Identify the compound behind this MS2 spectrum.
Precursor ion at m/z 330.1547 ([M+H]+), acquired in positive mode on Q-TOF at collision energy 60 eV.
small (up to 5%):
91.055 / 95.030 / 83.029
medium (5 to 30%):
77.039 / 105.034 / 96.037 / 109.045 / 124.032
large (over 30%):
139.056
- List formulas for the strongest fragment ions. 139.056 C8H8FO+; 124.032 C7H5FO+; 109.045 C7H6F+; 105.034 C7H5O+; 96.037 C6H5F+; 91.055 C7H7+; 77.039 C6H5+
- How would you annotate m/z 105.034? C7H5O+
- Is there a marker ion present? 109.045 = fluorobenzyl, 91.055 = benzyl/tropylium, 77.039 = phenyl
- Neutral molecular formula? C16H24FNO3S
- Which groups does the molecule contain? methoxy; tertiary amine; benzene ring; aryl fluoride
- What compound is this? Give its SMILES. COc1ccc(CN(C)C2CCCCC2S(C)(=O)=O)cc1F
